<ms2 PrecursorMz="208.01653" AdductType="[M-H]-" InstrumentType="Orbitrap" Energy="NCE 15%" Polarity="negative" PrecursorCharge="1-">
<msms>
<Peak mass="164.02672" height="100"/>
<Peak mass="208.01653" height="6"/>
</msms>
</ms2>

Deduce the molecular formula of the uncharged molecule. C10H8ClNO2. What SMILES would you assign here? Cc1ccc2[nH]c(C(=O)O)c(Cl)c2c1.
